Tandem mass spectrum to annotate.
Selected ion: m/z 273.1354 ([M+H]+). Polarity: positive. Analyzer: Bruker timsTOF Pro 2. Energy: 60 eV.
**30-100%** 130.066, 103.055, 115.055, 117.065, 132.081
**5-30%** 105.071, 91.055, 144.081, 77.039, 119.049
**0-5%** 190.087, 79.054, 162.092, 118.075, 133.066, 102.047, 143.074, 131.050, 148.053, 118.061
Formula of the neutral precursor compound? C14H16N4O2
Which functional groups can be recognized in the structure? carboxylic acid; tertiary amine; benzene ring
Predicted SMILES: Cn1ncnc1CN1Cc2ccccc2C(C(=O)O)C1
